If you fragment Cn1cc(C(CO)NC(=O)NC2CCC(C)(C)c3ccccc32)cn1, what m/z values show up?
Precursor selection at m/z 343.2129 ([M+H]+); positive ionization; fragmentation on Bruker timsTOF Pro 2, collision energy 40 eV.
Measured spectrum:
- small peaks [below 5%]: 124.0867 131.0864
- mid-size peaks [5-30%]: 83.0607 95.0606 96.0686 97.0760
- big peaks [above 30% of base peak]: 117.0702 125.0714 159.1175
CCS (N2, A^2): 177.6
